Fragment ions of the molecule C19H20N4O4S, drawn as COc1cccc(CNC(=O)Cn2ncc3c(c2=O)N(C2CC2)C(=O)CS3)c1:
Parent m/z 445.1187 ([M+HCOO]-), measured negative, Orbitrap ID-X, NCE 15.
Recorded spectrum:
{"masses": [44.9979, 236.0496, 399.1128], "heights": [999, 92, 347], "ann": ["", "C10H10N3O2S-", "C19H19N4O4S-"]}
